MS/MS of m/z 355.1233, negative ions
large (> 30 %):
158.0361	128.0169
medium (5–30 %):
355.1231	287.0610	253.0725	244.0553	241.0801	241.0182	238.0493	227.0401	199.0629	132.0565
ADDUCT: [M-H]-
FORMULA: C18H20N4O2S
RDBE: 11
GROUPS: amide, methoxy, benzene ring, imidazole, thiazole
SMILES: COCc1nc(C(=O)Nc2nc3ccccc3n2C2CCCC2)cs1
NAME: N-(1-cyclopentyl-1H-1,3-benzodiazol-2-yl)-2-(methoxymethyl)-1,3-thiazole-4-carboxamide
INSTRUMENT: Bruker timsTOF Pro 2
COLLISION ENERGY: 40 eV
CCS: 186.4
